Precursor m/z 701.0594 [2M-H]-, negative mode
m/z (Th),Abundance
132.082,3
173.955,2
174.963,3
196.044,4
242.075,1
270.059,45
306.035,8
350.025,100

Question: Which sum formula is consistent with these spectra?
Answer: C16H14ClNO4S
Question: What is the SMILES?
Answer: O=C(O)c1ccc(Cl)c(S(=O)(=O)Nc2ccc3c(c2)CCC3)c1
Question: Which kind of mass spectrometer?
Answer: Bruker timsTOF Pro 2
Question: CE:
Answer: 40 eV
Question: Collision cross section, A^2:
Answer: 245.8
